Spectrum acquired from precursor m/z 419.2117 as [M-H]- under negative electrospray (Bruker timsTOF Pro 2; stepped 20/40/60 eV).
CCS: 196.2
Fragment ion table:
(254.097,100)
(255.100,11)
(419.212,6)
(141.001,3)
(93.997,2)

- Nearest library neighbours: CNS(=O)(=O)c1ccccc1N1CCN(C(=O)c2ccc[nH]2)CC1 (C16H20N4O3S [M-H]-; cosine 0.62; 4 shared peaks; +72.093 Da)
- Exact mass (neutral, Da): 420.2195
- Formula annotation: C21H32N4O3S
- Give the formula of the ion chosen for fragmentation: C21H31N4O3S-
- Determine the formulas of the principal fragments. 254.097 C11H16N3O2S-, 141.001 C6H5O2S-
- Functional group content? aniline nitrogen, sulfonamide, urea, benzene ring, piperazine
- Compound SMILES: CNS(=O)(=O)c1ccccc1N1CCN(C(=O)NCCC2CC3CCC2C3)CC1
